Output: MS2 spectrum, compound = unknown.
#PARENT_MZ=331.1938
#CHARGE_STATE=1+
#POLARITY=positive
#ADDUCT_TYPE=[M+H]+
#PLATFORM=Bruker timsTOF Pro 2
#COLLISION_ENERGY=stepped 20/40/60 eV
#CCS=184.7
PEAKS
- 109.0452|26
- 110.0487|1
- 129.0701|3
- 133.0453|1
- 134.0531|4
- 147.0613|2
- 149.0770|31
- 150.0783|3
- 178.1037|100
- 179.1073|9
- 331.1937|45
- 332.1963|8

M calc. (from [M+H]+): 331.1938 - 1.0073 = 330.1865 Da
Accurate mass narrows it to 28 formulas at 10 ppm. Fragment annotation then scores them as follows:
C15H24F2N4O2 -0.6 ppm, 90%
C16H28FN2O2P -2.2 ppm, 90%
C18H23FN4O +2.8 ppm, 94%
C11H20F2N10 +7.5 ppm, 90%
Best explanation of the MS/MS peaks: C18H23FN4O (+2.8 ppm, RDBE 9).
What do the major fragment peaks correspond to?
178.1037 C11H13FN+, loss of C7H11N3O
149.0770 C10H10F+, loss of C8H14N4O
134.0531 C9H7F+, loss of C9H17N4O
129.0701 C10H9+, loss of C8H15FN4O
109.0452 C7H6F+, loss of C11H18N4O; fluorobenzyl
Proposed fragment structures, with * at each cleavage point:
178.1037 *CN1CCC(c2cccc(F)c2)C1
149.0770 *CCC(C*)c1cccc(F)c1
109.0452 *C(*)c1cccc(F)c1
Identified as Cc1nn(C)c(C)c1NC(=O)CN1CCC(c2cccc(F)c2)C1 (molecular formula C18H23FN4O).
